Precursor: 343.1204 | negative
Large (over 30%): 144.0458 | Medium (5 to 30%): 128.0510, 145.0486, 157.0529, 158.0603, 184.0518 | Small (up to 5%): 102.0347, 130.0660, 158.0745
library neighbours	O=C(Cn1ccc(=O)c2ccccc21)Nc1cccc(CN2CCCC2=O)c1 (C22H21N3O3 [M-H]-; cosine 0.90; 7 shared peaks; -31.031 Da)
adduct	[M-H]-
formula	C20H16N4O2
precursor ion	C20H15N4O2-
fragments	184.0518 C10H6N3O-, 158.0603 C10H8NO-, 144.0458 C9H6NO-, 130.0660 C9H8N-, 128.0510 C9H6N-
smiles	O=C(Cn1ccc(=O)c2ccccc21)Nc1ccc(-c2cc[nH]n2)cc1
name	2-(4-oxo-1,4-dihydroquinolin-1-yl)-N-[4-(1H-pyrazol-3-yl)phenyl]acetamide
instrument	Bruker timsTOF Pro 2
collision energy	60 eV
ccs	189.1
